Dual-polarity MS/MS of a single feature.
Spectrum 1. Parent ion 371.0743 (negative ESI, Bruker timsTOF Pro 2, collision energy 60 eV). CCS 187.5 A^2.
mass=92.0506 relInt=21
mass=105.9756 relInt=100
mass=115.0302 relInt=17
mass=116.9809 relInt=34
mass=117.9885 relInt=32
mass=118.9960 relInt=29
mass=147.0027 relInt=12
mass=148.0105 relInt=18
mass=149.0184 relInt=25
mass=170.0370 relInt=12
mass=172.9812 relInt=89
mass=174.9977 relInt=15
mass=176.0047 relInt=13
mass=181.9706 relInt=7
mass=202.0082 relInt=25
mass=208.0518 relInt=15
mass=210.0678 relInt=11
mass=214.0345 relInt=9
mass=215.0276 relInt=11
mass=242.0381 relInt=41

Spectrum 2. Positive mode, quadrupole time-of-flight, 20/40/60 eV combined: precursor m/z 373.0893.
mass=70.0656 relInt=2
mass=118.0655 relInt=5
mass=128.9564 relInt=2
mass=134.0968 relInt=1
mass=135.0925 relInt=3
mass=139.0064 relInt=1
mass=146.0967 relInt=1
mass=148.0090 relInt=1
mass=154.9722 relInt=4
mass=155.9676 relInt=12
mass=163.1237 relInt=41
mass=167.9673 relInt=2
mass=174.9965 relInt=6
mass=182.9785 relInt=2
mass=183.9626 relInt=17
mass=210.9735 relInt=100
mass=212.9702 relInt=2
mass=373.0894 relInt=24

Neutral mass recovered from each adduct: 372.0816 from 371.0743 as [M-H]-; 372.0820 from 373.0893 as [M+H]+.
What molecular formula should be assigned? C18H17ClN4OS. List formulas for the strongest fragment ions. from the [M+H]+ precursor, 210.9735 C8H4ClN2OS+; 174.9965 C8H3N2OS+; 163.1237 C10H15N2+; 135.0925 C8H11N2+; 118.0655 C8H8N+. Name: 1-[3-(5-chlorothiophen-2-yl)-1H-pyrazole-4-carbonyl]-N-phenylpyrrolidin-3-amine. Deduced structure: O=C(c1c[nH]nc1-c1ccc(Cl)s1)N1CCC(Nc2ccccc2)C1.
